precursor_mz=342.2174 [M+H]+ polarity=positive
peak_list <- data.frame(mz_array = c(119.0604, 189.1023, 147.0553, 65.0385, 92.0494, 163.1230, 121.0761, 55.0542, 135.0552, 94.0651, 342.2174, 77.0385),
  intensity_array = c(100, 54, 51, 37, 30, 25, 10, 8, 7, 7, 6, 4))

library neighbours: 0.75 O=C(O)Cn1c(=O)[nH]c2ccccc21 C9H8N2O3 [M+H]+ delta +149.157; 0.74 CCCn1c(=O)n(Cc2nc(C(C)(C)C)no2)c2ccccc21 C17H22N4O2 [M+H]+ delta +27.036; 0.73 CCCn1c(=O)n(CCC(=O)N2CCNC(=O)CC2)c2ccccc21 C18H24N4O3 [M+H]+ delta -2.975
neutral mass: 341.2103
formula: C20H27N3O2
fragments: 189.1023 C11H13N2O+; 147.0553 C8H7N2O+; 119.0604 C7H7N2+
smiles: O=C(Nc1ccccc1N1CCCC1)NC1C2CCOC2C12CCC2
instrument: Orbitrap ID-X, MSn scans merged into one pseudo-MS2
collision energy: merged NCE 20/30/40/60
